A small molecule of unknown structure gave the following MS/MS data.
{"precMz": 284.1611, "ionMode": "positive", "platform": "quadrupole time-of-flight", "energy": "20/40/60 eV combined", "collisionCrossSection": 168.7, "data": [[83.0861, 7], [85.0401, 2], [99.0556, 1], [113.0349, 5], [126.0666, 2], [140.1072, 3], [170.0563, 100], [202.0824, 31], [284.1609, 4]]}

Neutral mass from [M+H]+: 284.1611 - 1.0073 = 283.1538 Da.
10 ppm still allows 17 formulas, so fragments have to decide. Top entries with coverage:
C13H21N3O4 +2.2 ppm, 100%
C11H23F2N3OS +2.9 ppm, 95%
C11H26NO5P -3.7 ppm, 96%
C8H22ClN7O2 +5.2 ppm, 92%
C12H24F2NO2P +9.0 ppm, 95%
Only C13H21N3O4 explains m/z 85.0401, assigning it to C3H5N2O+; C11H26NO5P does not.
Record: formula C13H21N3O4; mass accuracy +2.2 ppm; RDBE 5; chosen by fragment support.
Explained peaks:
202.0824 C7H12N3O4+, loss of C6H10
170.0563 C6H8N3O3+, loss of C7H14O
113.0349 C4H5N2O2+, loss of C9H17NO2
83.0861 C6H11+, loss of C7H11N3O4
Rough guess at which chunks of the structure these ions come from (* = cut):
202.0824 *N(C)C(=O)Cn1nc(COC)oc1=O
170.0563 *Cc1nn(CC(=O)N(*)C)c(=O)o1
113.0349 *Cc1nn(C*)c(=O)o1
83.0861 *C1CCCCC1
ID: COCc1nn(CC(=O)N(C)C2CCCCC2)c(=O)o1  FORMULA: C13H21N3O4
